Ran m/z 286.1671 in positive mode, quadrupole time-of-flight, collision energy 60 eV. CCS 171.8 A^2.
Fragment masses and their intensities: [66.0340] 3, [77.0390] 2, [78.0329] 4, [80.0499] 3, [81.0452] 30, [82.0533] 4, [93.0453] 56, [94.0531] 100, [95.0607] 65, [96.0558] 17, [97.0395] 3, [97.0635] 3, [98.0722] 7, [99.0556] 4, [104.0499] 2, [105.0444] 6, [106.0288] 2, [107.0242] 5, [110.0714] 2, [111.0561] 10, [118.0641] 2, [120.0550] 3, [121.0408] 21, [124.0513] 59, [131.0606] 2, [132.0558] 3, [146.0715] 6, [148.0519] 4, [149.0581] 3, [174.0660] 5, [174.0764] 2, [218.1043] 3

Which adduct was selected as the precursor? [M+H]+
Based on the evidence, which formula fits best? C15H19N5O
Structure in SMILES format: Cc1nnccc1C(=O)Nc1cnn(C2CCCC2)c1C
